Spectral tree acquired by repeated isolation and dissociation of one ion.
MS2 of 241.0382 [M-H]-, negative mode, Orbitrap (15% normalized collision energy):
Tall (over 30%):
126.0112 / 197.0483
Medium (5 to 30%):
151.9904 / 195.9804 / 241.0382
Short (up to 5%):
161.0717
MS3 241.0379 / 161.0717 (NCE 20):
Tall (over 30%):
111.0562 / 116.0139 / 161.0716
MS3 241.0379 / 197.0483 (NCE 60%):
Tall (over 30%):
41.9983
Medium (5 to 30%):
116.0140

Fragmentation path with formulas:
C10H10ClN2O3-, minus CHClO2 gives C9H9N2O-
C10H10ClN2O3-, minus CO2 gives C9H10ClN2O-
{"formula": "C10H11ClN2O3", "smiles": "CN(C)C(=O)Nc1ccc(Cl)c(C(=O)O)c1"}
